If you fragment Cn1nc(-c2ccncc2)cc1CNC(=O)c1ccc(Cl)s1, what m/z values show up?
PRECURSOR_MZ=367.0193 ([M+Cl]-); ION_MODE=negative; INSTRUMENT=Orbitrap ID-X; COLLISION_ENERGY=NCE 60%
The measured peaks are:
over 30%: 80.9798 [C4HS-], 116.9564 [C4H2ClS-]
5 to 30%: 54.0343, 114.9408 [C4ClS-], 158.0715 [C9H8N3-]
